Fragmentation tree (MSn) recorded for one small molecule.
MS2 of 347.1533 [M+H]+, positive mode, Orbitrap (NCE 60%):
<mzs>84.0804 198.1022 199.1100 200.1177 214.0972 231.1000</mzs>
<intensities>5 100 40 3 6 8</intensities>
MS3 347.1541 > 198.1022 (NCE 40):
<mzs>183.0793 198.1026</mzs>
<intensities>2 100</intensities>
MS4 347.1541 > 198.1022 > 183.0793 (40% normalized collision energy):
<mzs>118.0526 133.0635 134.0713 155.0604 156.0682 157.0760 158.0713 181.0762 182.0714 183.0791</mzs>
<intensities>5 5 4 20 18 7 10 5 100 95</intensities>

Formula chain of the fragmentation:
C17H23N4O2S+ -(C5H11NO2S)-> C12H12N3+ -(CH3)-> C11H9N3+
Formula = C17H22N4O2S
Smiles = Cc1cc(C)nc(Nc2ccc(S(=O)(=O)N3CCCCC3)cc2)n1
